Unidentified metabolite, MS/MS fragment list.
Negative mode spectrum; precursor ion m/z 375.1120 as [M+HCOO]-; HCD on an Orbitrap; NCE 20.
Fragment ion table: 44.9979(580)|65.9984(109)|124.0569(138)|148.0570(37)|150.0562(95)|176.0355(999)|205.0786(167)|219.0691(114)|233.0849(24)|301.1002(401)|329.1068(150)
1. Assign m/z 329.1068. C16H14FN4O3-
2. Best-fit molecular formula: C16H15FN4O3
3. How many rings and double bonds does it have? 11
4. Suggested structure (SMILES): c1cc(F)c(C)c(NC(=O)c2cn(CC(O)c3ccco3)nn2)c1
